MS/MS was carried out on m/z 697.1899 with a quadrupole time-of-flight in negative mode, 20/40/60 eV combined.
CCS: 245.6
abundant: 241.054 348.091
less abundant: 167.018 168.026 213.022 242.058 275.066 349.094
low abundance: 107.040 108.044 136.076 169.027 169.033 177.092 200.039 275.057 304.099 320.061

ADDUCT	[2M-H]-
PRECURSOR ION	C34H37N2O10S2-
FORMULA	C17H19NO5S
SMILES	CCOc1ccccc1NS(=O)(=O)c1ccc(CCC(=O)O)cc1
